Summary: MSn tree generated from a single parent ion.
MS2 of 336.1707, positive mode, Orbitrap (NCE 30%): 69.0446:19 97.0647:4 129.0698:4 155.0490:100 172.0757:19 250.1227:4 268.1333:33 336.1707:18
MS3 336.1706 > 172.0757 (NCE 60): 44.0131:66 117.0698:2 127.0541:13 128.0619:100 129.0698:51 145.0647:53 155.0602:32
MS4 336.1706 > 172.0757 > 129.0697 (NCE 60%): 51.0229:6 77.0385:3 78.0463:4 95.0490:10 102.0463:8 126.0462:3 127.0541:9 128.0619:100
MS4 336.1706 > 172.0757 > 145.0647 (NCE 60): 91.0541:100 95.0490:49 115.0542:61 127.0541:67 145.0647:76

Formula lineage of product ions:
C20H22N3O2+ -(C9H12N2O)-> C11H10NO+ -(CHNO)-> C10H9+
C20H22N3O2+ -(C9H12N2O)-> C11H10NO+ -(CHN)-> C10H9O+
The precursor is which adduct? [M+H]+
Proposed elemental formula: C20H21N3O2
Translate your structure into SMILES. O=C(NC1CC(Cn2ccnc2)CC1O)c1ccc2ccccc2c1
